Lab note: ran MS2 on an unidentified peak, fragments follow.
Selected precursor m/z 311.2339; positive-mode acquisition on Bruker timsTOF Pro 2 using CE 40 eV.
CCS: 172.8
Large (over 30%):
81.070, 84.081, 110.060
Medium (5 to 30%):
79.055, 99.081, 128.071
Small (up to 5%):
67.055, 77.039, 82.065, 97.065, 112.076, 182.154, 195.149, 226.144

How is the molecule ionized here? [M+H]+
Enter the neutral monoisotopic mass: 310.2256
Which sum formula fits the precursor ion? C17H31N2O3+
Any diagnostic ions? 84.081 = tetrahydropyridinium (piperidine type)
Formula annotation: C17H30N2O3
In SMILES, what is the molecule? C(OC1CCN(C(=O)NCCC2CC2)CC1)C1CCCCO1
Proper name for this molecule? N-(2-cyclopropylethyl)-4-[(oxan-2-yl)methoxy]piperidine-1-carboxamide
